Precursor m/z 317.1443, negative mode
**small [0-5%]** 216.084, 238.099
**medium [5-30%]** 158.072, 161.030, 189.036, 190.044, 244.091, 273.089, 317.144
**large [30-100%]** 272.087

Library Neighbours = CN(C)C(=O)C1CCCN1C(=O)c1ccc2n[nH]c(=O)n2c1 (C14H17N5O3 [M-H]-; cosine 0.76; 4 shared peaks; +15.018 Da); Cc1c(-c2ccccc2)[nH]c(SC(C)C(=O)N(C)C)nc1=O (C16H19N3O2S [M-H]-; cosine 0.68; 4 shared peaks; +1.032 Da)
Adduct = [M-H]-
Candidate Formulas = C16H28ClO2P (+0.1 ppm), C16H22N4OS (+0.5 ppm), C15H26O5S (+4.7 ppm), C10H22ClF3N6 (-9.7 ppm); 33 CHNOPSFCl formulas within 10 ppm
Formula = C16H22N4OS
Precursor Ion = C16H21N4OS-
Fragments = 272.087 C14H14N3OS-; 244.091 C13H14N3S-; 158.072 C9H8N3-
Rdbe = 8
Smiles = Cc1ccc(-c2nnc(SC(C(=O)N(C)C)C(C)C)[nH]2)cc1
Instrument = Bruker timsTOF Pro 2
Collision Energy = stepped 20/40/60 eV
Ccs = 183.3
